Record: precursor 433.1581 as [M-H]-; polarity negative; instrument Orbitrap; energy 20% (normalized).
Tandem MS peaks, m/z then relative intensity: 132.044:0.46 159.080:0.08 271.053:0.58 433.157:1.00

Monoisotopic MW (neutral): 434.1664
Formula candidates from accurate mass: C14H26ClF3N6O4 (-0.6 ppm), C24H28ClFO4 (-1.5 ppm), C25H26N2O3S (-2.4 ppm), C18H31N2O6PS (+3.1 ppm); 98 CHNOPSFCl formulas within 5 ppm
Molecular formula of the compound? C25H26N2O3S
Give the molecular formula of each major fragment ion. 159.080 C11H11O-, 132.044 C8H6NO-
Sum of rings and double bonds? 14
Give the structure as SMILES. O=C(Cc1ccc(NC(=O)C2(c3ccccc3)CCOCC2)cc1)NCc1cccs1
